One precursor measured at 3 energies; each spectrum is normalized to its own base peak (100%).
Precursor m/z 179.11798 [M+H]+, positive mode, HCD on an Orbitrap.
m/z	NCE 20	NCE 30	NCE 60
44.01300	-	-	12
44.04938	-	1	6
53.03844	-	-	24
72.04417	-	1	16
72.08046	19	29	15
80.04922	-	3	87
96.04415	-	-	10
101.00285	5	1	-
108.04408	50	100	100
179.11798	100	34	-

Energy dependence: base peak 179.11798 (C10H15N2O+) at low CE -> 108.04408 (C6H6NO+) at high CE.
MS2 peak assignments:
108.04408 C6H6NO+, 80.04922 C5H6N+, 72.08046 C4H10N+, 72.04417 C3H6NO+, 53.03844 C4H5+
Top-ranked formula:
C10H14N2O
Structure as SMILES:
CCN(CC)C(=O)c1cccnc1
What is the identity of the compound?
Nikethamide
